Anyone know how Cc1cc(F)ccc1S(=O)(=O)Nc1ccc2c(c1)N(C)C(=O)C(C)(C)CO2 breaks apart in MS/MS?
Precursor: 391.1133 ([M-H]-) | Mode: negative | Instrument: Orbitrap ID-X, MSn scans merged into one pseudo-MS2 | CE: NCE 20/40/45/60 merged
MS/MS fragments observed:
50.0035 4
63.9623 8 O2S-
65.0144 7
89.0397 10 C7H5-
109.0459 100 C7H6F-
154.9970 2 C7H4FOS-
173.0076 42 C7H6FO2S-
213.0595 2
255.0574 5
256.0652 12 C11H14NO4S-
320.0268 8 C14H9FN2O4S-
376.0897 6 C18H17FN2O4S-
391.1131 25 C19H20FN2O4S-
